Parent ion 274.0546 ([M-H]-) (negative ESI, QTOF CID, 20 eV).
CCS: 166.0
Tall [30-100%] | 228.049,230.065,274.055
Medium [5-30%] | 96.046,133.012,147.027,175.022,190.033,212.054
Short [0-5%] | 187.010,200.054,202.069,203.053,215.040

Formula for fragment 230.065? C13H12NOS-. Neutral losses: CO2 (carbon dioxide) to 230.065; CH2O2 (formic acid (or H2O + CO)) to 228.049. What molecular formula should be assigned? C14H13NO3S. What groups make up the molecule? carboxylic acid, amide, benzene ring, thiophene. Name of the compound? 2-[1-(1-benzothiophen-5-yl)-N-cyclopropylformamido]acetic acid. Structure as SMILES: O=C(O)CN(C(=O)c1ccc2sccc2c1)C1CC1.
